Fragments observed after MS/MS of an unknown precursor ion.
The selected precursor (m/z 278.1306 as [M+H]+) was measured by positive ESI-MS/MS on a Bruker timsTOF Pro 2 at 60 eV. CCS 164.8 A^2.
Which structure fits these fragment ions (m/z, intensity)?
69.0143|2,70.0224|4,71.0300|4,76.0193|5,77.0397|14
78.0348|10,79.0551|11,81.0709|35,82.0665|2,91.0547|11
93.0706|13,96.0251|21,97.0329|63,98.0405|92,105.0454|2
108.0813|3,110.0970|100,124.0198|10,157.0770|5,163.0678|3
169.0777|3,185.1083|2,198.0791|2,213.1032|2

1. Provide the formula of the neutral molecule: C14H16FN3O2
2. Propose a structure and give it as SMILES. NC(=O)C1C2CCCC2CN1C(=O)c1ccncc1F
